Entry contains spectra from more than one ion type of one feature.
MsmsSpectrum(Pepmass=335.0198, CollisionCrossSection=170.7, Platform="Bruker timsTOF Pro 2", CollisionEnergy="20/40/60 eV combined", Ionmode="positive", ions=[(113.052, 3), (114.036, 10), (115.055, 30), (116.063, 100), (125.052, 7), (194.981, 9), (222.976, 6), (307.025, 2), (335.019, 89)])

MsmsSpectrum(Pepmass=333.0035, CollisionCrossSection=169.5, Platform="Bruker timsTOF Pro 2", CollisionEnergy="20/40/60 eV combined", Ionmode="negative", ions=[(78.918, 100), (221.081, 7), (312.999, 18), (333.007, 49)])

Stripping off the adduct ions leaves 334.0125 from 335.0198 as [M+H]+, 334.0108 from 333.0035 as [M-H]-.
Question: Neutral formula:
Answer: C15H12BrFN2O
Question: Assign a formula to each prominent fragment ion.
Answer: from the [M-H]- precursor, 312.999 C15H10BrN2O-, 78.918 Br-
Question: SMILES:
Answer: O=C(Nc1ccncc1F)C1(c2cccc(Br)c2)CC1
